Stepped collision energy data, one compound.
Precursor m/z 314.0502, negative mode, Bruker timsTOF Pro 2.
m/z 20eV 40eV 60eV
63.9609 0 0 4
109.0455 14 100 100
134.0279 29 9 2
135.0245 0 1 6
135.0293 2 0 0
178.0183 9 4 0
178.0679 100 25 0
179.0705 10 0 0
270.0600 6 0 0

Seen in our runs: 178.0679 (C10H9FNO-) tops the low-energy scan, 109.0455 (C7H6F-) tops the high-energy scan.
Adduct	[M-H]-
Fragments	178.0679 C10H9FNO-, 134.0279 C4H8NO2S-, 109.0455 C7H6F-
Formula	C13H14FNO5S
Smiles	c1(F)ccc(CC(=O)N2CCS(=O)(=O)CC2C(=O)O)cc1
